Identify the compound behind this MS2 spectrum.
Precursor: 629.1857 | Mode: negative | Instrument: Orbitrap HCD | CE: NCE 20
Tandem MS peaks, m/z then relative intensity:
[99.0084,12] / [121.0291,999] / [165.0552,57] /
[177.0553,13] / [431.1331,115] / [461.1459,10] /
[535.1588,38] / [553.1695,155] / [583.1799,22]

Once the [M+HCOO]- adduct is accounted for, M = 629.1857 - 44.9982 = 584.1875 Da.
Exam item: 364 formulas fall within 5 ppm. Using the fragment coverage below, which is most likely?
C30H35Cl2N4O2P 0.0 ppm, 98%
C27H32N6O5S2 -0.1 ppm, 98%
C30H32O12 -3.2 ppm, 99%
Tie-break: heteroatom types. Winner C30H32O12 (-3.2 ppm, RDBE 15); runner-up C27H32N6O5S2 needs more element kinds.
With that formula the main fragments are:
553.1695 C29H29O11-, loss of C2H4O3
535.1588 C29H27O10-, loss of C2H6O4
431.1331 C22H23O9-, loss of C9H10O5
165.0552 C9H9O3-, loss of C22H24O11
121.0291 C7H5O2-, loss of C24H28O12
Hit: Benzoylpaeoniflorin, C30H32O12, CC12CC3(O)OC(O1)C1(COC(=O)c4ccccc4)C3CC21OC1OC(COC(=O)c2ccccc2)C(O)C(O)C1O
